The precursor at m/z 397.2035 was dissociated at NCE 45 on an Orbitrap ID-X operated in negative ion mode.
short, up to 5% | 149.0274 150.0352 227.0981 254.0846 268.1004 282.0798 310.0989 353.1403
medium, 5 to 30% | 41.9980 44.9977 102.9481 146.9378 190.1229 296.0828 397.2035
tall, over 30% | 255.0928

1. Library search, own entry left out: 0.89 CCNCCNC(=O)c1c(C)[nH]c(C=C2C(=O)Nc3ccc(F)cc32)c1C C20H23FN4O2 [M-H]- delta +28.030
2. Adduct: [M-H]-
3. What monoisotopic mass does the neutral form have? 398.2118
4. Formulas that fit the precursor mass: C22H27FN4O2 (-2.6 ppm), C13H29F2N8O2P (-2.9 ppm), C18H23FN10 (+4.2 ppm); 39 CHNOPSFCl formulas within 5 ppm
5. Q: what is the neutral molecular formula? C22H27FN4O2
6. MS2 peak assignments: 41.9980 CNO-
7. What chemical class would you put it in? Organoheterocyclic compounds > Indoles and derivatives > Indolines
8. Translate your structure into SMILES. [nH]1c(C)c(C(=O)NCCN(CC)CC)c(C)c1C=C1C(=O)Nc2ccc(F)cc21
9. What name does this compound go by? Sunitinib
